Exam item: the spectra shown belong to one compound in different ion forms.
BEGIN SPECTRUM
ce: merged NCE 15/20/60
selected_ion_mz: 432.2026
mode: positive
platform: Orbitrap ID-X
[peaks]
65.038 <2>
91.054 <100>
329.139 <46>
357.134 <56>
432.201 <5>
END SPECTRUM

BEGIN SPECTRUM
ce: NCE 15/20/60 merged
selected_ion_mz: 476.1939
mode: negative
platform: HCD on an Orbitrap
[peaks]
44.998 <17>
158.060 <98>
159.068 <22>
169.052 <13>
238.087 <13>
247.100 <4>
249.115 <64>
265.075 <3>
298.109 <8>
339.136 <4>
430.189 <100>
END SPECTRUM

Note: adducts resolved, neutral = 431.1953 from 432.2026 as [M+H]+; 431.1957 from 476.1939 as [M+HCOO]-.
Question: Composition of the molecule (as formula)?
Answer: C24H25N5O3
Question: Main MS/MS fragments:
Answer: from the [M+HCOO]- precursor, 430.189 C24H24N5O3-
Question: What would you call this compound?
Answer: 2-{4-BENZYL-5-METHYL-7-OXO-2-PHENYL-4H,7H-[1,2,4]TRIAZOLO[1,5-A]PYRIMIDIN-6-YL}-N-(2-METHOXYETHYL)ACETAMIDE
Question: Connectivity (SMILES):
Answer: COCCNC(=O)Cc1c(C)n(Cc2ccccc2)c2nc(-c3ccccc3)nn2c1=O
